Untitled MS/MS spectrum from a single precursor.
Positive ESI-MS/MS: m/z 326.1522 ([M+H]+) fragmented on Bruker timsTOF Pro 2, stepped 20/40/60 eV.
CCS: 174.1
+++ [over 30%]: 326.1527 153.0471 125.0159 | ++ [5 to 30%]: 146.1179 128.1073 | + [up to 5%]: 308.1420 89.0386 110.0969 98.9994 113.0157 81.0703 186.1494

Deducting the [M+H]+ adduct from the precursor gives 326.1522 - 1.0073 = 325.1449 Da.
38 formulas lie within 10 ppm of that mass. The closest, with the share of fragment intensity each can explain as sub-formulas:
C12H21F2N3O5 0.0 ppm, 98%
C17H24ClNO3 +1.4 ppm, 99%
C10H18F3N7O2 -7.6 ppm, 97%
Tie-break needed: C17H24ClNO3 = C12H21F2N3O5 on fragment coverage. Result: C17H24ClNO3 (+1.4 ppm, RDBE 6).
Major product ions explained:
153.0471 C9H10Cl+, loss of C8H15NO3
146.1179 C7H16NO2+, loss of C10H9ClO
128.1073 C7H14NO+, loss of C10H11ClO2
125.0159 C7H6Cl+, loss of C10H19NO3; chlorobenzyl
Bond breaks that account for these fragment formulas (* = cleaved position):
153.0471 *C(C)(C)c1cccc(Cl)c1
146.1179 *N1CC(CO)C(CCO)C1
Confirmed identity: 2-(3-chlorophenyl)-1-[3-(2-hydroxyethyl)-4-(hydroxymethyl)pyrrolidin-1-yl]-2-methylpropan-1-one, C17H24ClNO3, CC(C)(C(=O)N1CC(CO)C(CCO)C1)c1cccc(Cl)c1
